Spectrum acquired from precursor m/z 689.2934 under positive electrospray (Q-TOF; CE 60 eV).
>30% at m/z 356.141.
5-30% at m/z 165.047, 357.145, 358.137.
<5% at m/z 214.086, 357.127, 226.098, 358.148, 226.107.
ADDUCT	[2M+Na]+
FORMULA	C17H23N3O2S
SMILES	Cc1nc(CN(C)C(=O)NC(C)COc2ccccc2C)cs1
